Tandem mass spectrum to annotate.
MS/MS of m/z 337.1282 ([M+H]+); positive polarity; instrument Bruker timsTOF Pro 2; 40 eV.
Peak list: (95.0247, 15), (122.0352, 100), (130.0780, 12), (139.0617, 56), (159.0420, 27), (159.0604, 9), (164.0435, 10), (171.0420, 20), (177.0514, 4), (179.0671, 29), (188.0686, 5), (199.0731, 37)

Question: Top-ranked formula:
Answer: C16H15F3N4O
Question: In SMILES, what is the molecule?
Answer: Nc1ncncc1C(=O)NC1(c2cccc(C(F)(F)F)c2)CCC1
Question: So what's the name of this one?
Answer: 4-amino-N-{1-[3-(trifluoromethyl)phenyl]cyclobutyl}pyrimidine-5-carboxamide
